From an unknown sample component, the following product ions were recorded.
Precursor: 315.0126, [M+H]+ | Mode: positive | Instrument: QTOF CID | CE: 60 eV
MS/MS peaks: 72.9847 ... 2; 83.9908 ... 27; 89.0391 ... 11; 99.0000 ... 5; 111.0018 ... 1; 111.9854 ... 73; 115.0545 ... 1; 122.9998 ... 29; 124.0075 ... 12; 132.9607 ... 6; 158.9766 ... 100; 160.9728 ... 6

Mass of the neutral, [M+H]+ basis: 315.0126 - 1.0073 = 314.0053 Da
formula_candidates=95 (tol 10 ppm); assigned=C13H12Cl2N2OS; error=+1.9 ppm; rdbe=8
Annotated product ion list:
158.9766 C7H5Cl2+, loss of C6H8N2OS
124.0075 C7H5Cl+, loss of C6H8ClN2OS
122.9998 C7H4Cl+, loss of C6H9ClN2OS
111.9854 C4H2NOS+, loss of C9H11Cl2N
83.9908 C3H2NS+, loss of C10H11Cl2NO
On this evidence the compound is N-[2-(2,6-dichlorophenyl)propyl]-1,3-thiazole-4-carboxamide (C13H12Cl2N2OS), SMILES CC(CNC(=O)c1cscn1)c1c(Cl)cccc1Cl.
